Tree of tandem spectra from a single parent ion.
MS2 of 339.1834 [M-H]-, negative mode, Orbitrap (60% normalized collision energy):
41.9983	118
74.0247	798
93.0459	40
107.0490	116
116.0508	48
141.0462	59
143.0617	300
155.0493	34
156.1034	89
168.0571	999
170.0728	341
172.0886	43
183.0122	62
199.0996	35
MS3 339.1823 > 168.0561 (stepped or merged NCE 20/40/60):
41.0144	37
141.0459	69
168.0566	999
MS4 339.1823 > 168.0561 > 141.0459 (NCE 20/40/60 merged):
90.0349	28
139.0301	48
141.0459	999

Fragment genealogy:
C19H23N4O2- -(C9H17NO2)-> C10H6N3- -(CHN)-> C9H5N2-
Neutral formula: C19H24N4O2
Give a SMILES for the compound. O=C(COC1CCCCC1)N1CCc2[nH]cnc2C1c1cccnc1
